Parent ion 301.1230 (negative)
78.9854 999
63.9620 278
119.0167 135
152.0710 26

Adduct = [M-H]-
Formula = C13H22N2O4S
Precursor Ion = C13H21N2O4S-
Smiles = CC(=O)N1CCCCC1C(=O)NCC1(S(C)(=O)=O)CC1
Instrument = Orbitrap ID-X
Collision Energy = NCE 60
